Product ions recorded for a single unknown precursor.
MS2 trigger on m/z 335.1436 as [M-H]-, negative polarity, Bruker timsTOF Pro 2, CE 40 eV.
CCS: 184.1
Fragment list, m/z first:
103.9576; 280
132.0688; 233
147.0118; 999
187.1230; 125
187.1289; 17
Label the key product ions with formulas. 187.1230 C12H15N2-, 147.0118 C5H7O3S-, 103.9576 C2O3S-. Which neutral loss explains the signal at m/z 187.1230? C5H8O3S. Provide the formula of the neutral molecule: C17H24N2O3S. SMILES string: c1cccc2c1N(CC1CC1)CCN2C(=O)CS(=O)(=O)CCC.
